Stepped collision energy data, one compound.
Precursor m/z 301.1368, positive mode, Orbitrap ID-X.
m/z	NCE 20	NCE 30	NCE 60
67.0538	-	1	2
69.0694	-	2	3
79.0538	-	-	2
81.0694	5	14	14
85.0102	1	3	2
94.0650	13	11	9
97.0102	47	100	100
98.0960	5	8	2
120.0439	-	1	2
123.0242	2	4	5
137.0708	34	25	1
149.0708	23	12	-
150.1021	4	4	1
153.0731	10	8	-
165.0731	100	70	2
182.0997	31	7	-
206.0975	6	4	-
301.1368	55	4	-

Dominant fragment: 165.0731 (C10H13S+) at low energy, 97.0102 (C5H5S+) at high energy.
1. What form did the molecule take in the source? [M+H]+
2. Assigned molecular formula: C17H20N2OS
3. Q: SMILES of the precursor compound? O=C(NCC1(c2cccs2)CCCC1)Nc1ccccc1
